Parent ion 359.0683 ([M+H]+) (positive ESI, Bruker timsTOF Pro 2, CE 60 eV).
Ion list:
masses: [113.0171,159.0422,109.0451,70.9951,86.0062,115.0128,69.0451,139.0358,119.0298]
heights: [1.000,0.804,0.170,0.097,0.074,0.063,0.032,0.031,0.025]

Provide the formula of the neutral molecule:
C15H13F3N2O3S
Tentative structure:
COC(=O)Cc1csc(NC(=O)Cc2cccc(C(F)(F)F)c2)n1
Name:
methyl 2-(2-{2-[3-(trifluoromethyl)phenyl]acetamido}-1,3-thiazol-4-yl)acetate
